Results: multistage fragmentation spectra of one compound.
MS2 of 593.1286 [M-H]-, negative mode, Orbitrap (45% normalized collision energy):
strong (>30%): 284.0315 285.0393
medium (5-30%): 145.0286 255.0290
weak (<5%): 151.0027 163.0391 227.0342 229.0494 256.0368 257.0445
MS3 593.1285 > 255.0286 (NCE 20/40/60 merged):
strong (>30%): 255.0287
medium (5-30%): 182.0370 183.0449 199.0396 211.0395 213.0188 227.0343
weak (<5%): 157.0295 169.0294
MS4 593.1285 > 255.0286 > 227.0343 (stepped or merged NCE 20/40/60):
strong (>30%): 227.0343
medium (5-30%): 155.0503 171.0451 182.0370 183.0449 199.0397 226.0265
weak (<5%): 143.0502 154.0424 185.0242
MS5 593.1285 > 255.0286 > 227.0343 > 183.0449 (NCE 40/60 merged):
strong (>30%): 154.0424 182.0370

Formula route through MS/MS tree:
C30H25O13- -(C16H18O8)-> C14H7O5- -(CO)-> C13H7O4- -(CO2)-> C12H7O2-
Elemental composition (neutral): C30H26O13
Which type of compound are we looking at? Flavonoids / Flavonoid glycosides
Identify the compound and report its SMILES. O=C(C=Cc1ccc(O)cc1)OCC1OC(Oc2c(-c3ccc(O)cc3)oc3cc(O)cc(O)c3c2=O)C(O)C(O)C1O
Identify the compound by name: Tiliroside
